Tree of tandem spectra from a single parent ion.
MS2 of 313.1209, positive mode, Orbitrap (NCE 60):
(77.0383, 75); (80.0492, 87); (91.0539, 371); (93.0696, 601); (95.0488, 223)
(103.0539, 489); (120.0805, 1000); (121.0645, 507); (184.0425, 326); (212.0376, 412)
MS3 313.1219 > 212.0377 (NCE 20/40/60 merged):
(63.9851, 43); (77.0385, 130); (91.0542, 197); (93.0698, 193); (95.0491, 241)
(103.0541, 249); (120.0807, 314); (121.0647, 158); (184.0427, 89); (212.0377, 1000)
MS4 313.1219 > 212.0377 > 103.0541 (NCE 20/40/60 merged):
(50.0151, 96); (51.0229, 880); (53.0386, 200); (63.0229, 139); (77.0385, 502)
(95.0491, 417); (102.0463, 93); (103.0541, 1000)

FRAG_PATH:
C14H21N2O4S+ -(C5H11NO)-> C9H10NO3S+ -(CH3NO3S)-> C8H7+
Q: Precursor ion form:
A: [M+H]+
Q: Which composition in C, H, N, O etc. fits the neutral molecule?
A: C14H20N2O4S
Q: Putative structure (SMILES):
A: Cc1cc(S(N)(=O)=O)cc(C(=O)NCC2CCCO2)c1C
